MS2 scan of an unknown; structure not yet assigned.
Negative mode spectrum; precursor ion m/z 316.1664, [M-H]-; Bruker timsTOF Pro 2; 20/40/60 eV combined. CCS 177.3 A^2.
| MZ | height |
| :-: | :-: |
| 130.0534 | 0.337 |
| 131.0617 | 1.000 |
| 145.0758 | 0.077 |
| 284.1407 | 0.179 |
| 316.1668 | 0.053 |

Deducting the [M-H]- adduct from the precursor gives 316.1664 + 1.0073 = 317.1737 Da.
23 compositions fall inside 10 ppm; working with C17H23N3O3 (-0.8 ppm; RDBE 8).
Explained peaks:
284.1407 C16H18N3O2-, loss of methanol (CH4O)
145.0758 C9H9N2-, loss of C8H13NO3
131.0617 C8H7N2-, loss of C9H15NO3
130.0534 C8H6N2-, loss of C9H16NO3
Fragment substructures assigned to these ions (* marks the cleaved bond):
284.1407 *C(=O)C(CC(C)C)NC(=O)Cn1c(C)nc2ccccc21
145.0758 *Cn1c(C)nc2ccccc21
131.0617 *n1c(C)nc2ccccc21
130.0534 *n1c(C)nc2ccccc21
The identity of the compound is COC(=O)C(CC(C)C)NC(=O)Cn1c(C)nc2ccccc21, formula C17H23N3O3.
